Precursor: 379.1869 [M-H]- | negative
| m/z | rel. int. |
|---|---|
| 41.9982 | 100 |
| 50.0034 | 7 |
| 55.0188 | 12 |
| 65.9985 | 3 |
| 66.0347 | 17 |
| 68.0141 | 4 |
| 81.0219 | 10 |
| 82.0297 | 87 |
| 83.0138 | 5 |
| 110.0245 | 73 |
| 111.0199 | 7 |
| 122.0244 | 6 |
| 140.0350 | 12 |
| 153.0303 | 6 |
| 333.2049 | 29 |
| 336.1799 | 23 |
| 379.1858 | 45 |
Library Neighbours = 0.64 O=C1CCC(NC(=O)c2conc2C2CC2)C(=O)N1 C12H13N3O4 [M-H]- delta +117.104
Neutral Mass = 380.1947
Formula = C19H28N2O6
Fragments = 336.1799 C18H26NO5-, 110.0245 C5H4NO2-, 41.9982 CNO-
Diagnostic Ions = 41.9982 = cyanate
Class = Pyrimidine nucleosides
Groups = alcohol, pyrimidine, prenyl
Name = Simamycin
Smiles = CC(C)=CCCC(C)=CCOCC1OC(n2ccc(=O)[nH]c2=O)C(O)C1O
Instrument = Orbitrap ID-X, MSn scans merged into one pseudo-MS2
Collision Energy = merged NCE 20/30/40/60
